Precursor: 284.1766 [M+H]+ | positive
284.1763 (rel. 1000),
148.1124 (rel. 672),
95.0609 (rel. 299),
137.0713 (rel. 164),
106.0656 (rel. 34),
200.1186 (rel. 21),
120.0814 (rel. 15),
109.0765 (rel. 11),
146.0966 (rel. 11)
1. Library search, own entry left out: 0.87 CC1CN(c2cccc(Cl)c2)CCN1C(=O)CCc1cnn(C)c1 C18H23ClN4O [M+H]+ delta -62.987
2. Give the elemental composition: C17H21N3O
3. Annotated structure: CC1CCc2ccccc2N1C(=O)CCc1cnn(C)c1
4. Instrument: Bruker timsTOF Pro 2
5. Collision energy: 20 eV
6. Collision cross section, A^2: 176.0
